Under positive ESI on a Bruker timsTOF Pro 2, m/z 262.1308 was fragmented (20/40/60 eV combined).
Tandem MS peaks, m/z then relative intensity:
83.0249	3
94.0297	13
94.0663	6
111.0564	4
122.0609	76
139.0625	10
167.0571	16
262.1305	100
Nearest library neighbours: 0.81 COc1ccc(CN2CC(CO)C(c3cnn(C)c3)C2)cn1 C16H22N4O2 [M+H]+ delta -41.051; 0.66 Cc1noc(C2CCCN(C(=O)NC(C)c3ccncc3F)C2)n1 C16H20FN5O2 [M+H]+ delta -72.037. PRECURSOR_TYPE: [M+H]+. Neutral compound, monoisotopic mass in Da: 261.1226. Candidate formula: C12H15N5O2. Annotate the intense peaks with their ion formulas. 167.0571 C6H7N4O2+; 139.0625 C5H7N4O+; 122.0609 C7H8NO+; 94.0663 C6H8N+; 94.0297 C5H4NO+. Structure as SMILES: n1(CC)cccc1C(=O)N1CCn2c(n[nH]c2=O)C1. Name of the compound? 7-(1-ethyl-1H-pyrrole-2-carbonyl)-2H,3H,5H,6H,7H,8H-[1,2,4]triazolo[4,3-a]pyrazin-3-one.
